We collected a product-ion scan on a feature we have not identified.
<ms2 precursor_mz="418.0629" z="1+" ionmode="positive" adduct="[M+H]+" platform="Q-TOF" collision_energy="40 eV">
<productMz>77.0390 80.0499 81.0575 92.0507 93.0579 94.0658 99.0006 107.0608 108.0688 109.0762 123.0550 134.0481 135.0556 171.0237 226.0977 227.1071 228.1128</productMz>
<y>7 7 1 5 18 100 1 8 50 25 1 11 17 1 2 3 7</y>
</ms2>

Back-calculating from [M+H]+, 418.0629 - 1.0073 yields a neutral mass of 417.0556 Da.
Of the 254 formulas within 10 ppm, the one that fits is C19H16ClN3O4S (+1.5 ppm, RDBE 13).
Fragment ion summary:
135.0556 C7H7N2O+, loss of C12H10ClNO3S
109.0762 C6H9N2+, loss of C13H8ClNO4S
108.0688 C6H8N2+, loss of C13H9ClNO4S
94.0658 C6H8N+, loss of C13H9ClN2O4S
93.0579 C6H7N+, loss of C13H10ClN2O4S
Possible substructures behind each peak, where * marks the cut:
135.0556 *NC(=O)Nc1ccccc1
109.0762 *Nc1cccc(N*)c1
108.0688 *Nc1cccc(N*)c1
94.0658 *Nc1ccccc1
The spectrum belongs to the C19H16ClN3O4S compound O=C(Nc1ccccc1)Nc1cccc(NS(=O)(=O)c2cccc(Cl)c2O)c1.
